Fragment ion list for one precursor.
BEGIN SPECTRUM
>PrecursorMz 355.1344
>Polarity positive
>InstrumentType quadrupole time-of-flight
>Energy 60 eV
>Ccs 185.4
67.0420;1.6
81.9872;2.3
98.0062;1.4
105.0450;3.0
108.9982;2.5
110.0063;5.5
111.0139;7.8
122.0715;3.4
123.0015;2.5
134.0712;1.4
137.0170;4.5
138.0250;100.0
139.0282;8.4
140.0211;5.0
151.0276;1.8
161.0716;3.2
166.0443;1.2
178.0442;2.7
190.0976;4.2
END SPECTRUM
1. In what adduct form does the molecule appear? [M+H]+
2. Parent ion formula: C17H19N6OS+
3. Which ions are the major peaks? 190.0976 C10H12N3O+, 161.0716 C9H9N2O+, 122.0715 C6H8N3+
4. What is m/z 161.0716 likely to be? C9H9N2O+
5. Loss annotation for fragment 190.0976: C7H7N3S
6. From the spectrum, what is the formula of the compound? C17H18N6OS
7. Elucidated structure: Cn1cc(-c2csc(CNc3ccc(N4CCCC4=O)cn3)n2)cn1
